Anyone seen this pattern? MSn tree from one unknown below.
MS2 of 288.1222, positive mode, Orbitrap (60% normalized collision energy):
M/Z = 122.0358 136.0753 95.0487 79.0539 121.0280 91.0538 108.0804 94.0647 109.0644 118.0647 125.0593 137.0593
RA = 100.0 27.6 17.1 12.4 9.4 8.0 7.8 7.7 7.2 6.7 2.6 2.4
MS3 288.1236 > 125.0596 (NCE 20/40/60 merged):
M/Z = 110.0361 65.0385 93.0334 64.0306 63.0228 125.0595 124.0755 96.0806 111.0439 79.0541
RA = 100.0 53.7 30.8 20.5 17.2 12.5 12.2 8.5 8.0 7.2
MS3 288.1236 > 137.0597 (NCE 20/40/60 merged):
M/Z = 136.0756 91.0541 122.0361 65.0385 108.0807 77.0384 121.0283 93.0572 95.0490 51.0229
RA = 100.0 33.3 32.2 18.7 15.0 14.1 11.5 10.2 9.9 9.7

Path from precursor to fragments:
C16H18NO4+ -(C9H9NO2)-> C7H9O2+
C16H18NO4+ -(C8H9NO2)-> C8H9O2+
Which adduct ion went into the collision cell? [M+H-H2O]+
Empirical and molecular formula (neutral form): C16H19NO5
Tentative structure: COc1ccccc1OCC(=O)NCC(C)(O)c1ccco1
